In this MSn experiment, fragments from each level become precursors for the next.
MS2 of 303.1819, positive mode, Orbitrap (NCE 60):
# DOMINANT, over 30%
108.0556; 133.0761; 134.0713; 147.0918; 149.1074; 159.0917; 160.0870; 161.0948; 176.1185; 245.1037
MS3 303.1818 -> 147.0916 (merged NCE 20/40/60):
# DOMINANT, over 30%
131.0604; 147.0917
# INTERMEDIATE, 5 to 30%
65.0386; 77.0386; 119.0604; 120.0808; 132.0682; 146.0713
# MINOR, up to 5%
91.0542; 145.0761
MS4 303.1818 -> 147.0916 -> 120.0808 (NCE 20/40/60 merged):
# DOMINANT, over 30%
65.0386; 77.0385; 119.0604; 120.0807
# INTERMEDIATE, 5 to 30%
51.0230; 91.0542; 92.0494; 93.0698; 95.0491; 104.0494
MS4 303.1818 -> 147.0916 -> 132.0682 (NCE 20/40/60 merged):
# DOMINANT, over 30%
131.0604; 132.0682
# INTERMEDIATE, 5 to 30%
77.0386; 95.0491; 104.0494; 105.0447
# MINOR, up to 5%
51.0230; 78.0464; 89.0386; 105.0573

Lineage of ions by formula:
C16H23N4O2+ -(C7H12N2O2)-> C9H11N2+ -(CHN)-> C8H10N+
C16H23N4O2+ -(C7H12N2O2)-> C9H11N2+ -(CH3)-> C8H8N2+
- Which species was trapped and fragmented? [M+H]+
- What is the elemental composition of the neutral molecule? C16H22N4O2
- Biosynthetic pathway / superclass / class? Alkaloids > Histidine alkaloids
- Give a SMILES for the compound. C=CC(C)(C)c1[nH]cnc1C=C1NC(=O)C(C(C)C)NC1=O
- Record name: Aurantiamine
- Which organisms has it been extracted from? Penicillium neoechinulatum, Penicillium canescens and others
